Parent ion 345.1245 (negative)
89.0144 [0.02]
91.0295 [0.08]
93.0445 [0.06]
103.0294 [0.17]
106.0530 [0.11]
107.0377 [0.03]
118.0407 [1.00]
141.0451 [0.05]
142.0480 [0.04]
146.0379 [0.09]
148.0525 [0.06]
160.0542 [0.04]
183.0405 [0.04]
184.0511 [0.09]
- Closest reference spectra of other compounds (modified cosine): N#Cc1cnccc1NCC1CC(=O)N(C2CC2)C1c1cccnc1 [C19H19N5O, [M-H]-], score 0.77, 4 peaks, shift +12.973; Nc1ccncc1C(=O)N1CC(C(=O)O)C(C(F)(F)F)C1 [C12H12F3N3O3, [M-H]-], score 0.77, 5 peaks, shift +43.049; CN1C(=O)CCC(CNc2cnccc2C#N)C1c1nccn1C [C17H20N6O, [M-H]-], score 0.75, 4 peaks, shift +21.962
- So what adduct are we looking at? [M+Cl]-
- Identify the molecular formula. C16H18N6O
- Connectivity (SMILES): CN1C(=O)CC(CNc2ccc(C#N)nc2)C1c1nccn1C
- Compound: 5-({[(2R,3S)-1-methyl-2-(1-methyl-1H-imidazol-2-yl)-5-oxopyrrolidin-3-yl]methyl}amino)pyridine-2-carbonitrile
- MS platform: Bruker timsTOF Pro 2
- Which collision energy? 60 eV
- Collision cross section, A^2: 191.8
